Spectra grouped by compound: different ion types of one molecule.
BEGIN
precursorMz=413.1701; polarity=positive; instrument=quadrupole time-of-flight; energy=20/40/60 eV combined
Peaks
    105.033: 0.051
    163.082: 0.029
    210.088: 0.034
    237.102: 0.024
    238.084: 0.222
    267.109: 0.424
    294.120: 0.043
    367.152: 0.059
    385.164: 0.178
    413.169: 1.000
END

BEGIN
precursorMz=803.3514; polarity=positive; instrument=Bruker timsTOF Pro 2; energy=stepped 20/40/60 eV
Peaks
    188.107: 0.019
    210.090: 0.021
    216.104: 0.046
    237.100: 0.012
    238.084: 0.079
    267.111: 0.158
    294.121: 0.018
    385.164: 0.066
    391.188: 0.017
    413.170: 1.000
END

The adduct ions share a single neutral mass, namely 390.1809 from 413.1701 as [M+Na]+, 390.1811 from 803.3514 as [2M+Na]+.
Neutral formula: C21H22N6O2. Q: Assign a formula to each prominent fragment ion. from the [2M+Na]+ precursor, 413.170 C21H22N6NaO2+; 267.111 C14H16N2NaO2+; 238.084 C13H13NNaO2+. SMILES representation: O=C(NCc1nnnn1-c1ccccc1)C1CCCCN1C(=O)c1ccccc1.
